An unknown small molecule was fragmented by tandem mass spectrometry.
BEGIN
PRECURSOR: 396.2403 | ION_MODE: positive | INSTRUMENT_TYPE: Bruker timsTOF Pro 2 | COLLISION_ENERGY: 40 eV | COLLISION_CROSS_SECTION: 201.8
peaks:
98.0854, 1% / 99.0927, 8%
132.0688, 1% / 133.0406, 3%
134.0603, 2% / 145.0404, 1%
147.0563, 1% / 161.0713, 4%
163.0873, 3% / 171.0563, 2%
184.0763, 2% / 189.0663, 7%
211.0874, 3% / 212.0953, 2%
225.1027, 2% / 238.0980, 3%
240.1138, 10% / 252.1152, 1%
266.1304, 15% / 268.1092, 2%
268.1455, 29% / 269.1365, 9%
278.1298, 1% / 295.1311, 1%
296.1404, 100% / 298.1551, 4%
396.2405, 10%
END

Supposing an [M+H]+ ion, M works out to 396.2403 - 1.0073 = 395.2330 Da.
Accurate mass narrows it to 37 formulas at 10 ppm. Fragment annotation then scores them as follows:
C17H32F3N5S -0.1 ppm, 97%
C22H29N5O2 +2.3 ppm, 100%
C17H30ClN9 +4.4 ppm, 96%
Tie-break: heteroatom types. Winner C22H29N5O2 (+2.3 ppm, RDBE 11); runner-up C17H32F3N5S needs more element kinds.
Assign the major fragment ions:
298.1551 C17H20N3O2+, loss of C5H10N2
296.1404 C17H18N3O2+, loss of C5H12N2
268.1455 C16H18N3O+, loss of C6H12N2O
266.1304 C16H16N3O+, loss of C6H14N2O
240.1138 C14H14N3O+, loss of C8H16N2O
238.0980 C14H12N3O+, loss of C8H18N2O
189.0663 C10H9N2O2+, loss of C12H21N3
161.0713 C9H9N2O+, loss of C13H21N3O
99.0927 C5H11N2+, loss of C17H19N3O2
The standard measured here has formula C22H29N5O2 and structure c1c(C(=O)Nc2cccc(CN3CCN(C)CC3)c2)cncc1N1CCOCC1.
